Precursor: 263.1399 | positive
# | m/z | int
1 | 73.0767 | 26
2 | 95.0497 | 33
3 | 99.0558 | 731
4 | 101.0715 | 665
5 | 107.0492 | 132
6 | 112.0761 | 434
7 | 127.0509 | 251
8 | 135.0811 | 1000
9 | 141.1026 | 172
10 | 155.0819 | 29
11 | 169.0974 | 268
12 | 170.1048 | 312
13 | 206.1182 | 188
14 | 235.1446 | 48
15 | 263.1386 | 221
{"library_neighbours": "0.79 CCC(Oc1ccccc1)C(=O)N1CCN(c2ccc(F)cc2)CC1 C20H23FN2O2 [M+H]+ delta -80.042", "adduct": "[M+H]+", "formula": "C14H18N2O3", "smiles": "C(CC)(Oc1ccccc1)C(=O)N1CCNC(=O)C1", "instrument": "Bruker timsTOF Pro 2", "collision_energy": "20 eV", "ccs": "161.5"}
